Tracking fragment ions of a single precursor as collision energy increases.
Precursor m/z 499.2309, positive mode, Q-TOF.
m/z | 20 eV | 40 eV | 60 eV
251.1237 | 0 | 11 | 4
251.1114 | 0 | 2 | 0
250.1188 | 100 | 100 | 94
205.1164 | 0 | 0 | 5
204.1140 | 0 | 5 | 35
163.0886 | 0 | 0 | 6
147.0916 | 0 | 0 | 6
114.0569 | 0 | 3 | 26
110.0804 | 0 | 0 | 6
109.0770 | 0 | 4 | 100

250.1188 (C12H16N3O3+) dominates at low energy and 109.0770 (C6H9N2+) at high energy.
ADDUCT: [2M+H]+
FRAGMENTS: 250.1188 C12H16N3O3+; 204.1140 C11H14N3O+; 114.0569 C5H8NO2+; 109.0770 C6H9N2+
FORMULA: C12H15N3O3
SMILES: Cc1cncc(NC(=O)C2CCC(C(=O)O)N2)c1
